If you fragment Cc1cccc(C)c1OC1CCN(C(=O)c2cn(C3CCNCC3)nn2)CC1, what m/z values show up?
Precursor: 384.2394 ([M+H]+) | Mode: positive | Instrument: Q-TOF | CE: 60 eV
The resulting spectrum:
high, > 30 %: [82.0655 [C5H8N+] 84.0810 [C5H10N+]]
mid, 5–30 %: [77.0390 [C6H5+] 79.0548 [C6H7+] 80.0501 [C5H6N+] 96.0198 [C3H2N3O+] 105.0702 [C8H9+] 123.0921]
low, ≤ 5 %: [91.0550 [C7H7+] 94.0661 [C6H8N+] 103.0546 [C8H7+] 110.0597 [C6H8NO+] 122.0610 123.0560 151.0873]
Ion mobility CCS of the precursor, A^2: 201.1
